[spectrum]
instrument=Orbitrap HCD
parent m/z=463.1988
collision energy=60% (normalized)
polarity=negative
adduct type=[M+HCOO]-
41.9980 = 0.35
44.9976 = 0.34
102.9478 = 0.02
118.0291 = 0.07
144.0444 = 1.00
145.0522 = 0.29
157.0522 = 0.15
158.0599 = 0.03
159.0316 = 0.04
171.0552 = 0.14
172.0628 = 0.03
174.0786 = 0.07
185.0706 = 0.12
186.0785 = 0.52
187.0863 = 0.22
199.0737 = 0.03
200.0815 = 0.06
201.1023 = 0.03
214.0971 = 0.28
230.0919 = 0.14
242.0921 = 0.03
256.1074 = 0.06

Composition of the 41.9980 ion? CNO-
Which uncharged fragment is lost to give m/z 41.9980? C24H27N3O4
Elemental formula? C24H26N4O3
SMILES: COc1ccc(-c2n[nH]c(C)c2CC(=O)NCCc2c[nH]c3ccc(OC)cc23)cc1
